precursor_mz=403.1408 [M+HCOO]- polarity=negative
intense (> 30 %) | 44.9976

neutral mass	358.1423
formula	C13H22N6O4S
precursor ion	C14H23N6O6S-
smiles	O=C(CCn1cncn1)N1CCN(S(=O)(=O)N2CCOCC2)CC1
name	4-({4-[3-(1H-1,2,4-triazol-1-yl)propanoyl]-1-piperazinyl}sulfonyl)morpholine
instrument	Orbitrap ID-X
collision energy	60% (normalized)
